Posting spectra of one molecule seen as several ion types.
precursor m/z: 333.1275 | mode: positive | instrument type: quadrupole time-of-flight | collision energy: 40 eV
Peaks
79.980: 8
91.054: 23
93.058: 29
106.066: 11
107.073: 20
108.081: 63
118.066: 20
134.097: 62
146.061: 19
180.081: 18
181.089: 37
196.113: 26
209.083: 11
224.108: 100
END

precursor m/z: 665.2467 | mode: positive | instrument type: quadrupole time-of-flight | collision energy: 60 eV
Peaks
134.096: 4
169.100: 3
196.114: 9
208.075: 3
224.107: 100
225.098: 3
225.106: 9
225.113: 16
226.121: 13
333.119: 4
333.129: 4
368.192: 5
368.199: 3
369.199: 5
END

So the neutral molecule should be 332.1202 from 333.1275 as [M+H]+, 332.1197 from 665.2467 as [2M+H]+.
Proposed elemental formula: C17H20N2O3S. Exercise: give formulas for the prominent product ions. from the [M+H]+ precursor, 224.108 C15H14NO+, 196.113 C14H14N+, 108.081 C7H10N+, 93.058 C6H7N+, 91.054 C7H7+. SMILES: CCNS(=O)(=O)c1ccc(CC(=O)Nc2ccccc2C)cc1.
